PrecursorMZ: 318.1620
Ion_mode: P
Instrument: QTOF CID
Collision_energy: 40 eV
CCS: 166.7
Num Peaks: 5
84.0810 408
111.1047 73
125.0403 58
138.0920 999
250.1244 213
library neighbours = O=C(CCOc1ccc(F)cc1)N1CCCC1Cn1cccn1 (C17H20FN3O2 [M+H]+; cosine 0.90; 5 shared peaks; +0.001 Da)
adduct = [M+H]+
neutral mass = 317.1540
formula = C17H20FN3O2
fragments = 250.1244 C14H17FNO2+; 111.1047 C7H13N+; 84.0810 C5H10N+
rdbe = 9
smiles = O=C(CCOc1cccc(F)c1)N1CCCC1Cn1cccn1
